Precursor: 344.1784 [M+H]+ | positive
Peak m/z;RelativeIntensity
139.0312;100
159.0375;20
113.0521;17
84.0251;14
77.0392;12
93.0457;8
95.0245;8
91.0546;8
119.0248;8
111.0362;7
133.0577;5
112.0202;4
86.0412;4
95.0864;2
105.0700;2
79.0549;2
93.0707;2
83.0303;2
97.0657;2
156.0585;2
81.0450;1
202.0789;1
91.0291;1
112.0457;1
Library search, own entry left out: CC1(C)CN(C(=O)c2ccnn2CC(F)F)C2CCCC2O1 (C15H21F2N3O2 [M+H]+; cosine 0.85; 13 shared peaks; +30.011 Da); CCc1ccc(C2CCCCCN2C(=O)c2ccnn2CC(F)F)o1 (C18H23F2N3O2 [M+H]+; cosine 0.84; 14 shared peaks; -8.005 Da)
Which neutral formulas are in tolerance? C16H23F2N3O3 (+1.1 ppm), C11H24ClF2N7O (+3.6 ppm), C17H30NO2PS (-6.9 ppm), C18H30ClNOS (-7.4 ppm), C13H27F2N3O3S (-8.7 ppm); 43 CHNOPSFCl formulas within 10 ppm
Give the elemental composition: C16H23F2N3O3
Best-matching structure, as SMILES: CCOC1CC(NC(=O)c2ccnn2CC(F)F)C12CCOCC2
MS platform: Bruker timsTOF Pro 2
Which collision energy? 60 eV
CCS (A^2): 182.8
